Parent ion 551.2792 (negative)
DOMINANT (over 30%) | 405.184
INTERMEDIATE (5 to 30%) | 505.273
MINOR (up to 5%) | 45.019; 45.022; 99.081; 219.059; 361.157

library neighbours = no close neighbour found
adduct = [M+HCOO]-
formula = C27H42N2O5S
fragments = 505.273 C27H41N2O5S-
rdbe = 8
class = Epothilones and analogues
smiles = CC(=Cc1csc(C)n1)C1CC2OC2(C)CCCC(C)C(O)C(C)C(=O)C(C)(C)C(O)CC(=O)N1
name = Ixabepilone
instrument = Orbitrap ID-X
collision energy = 20% (normalized)
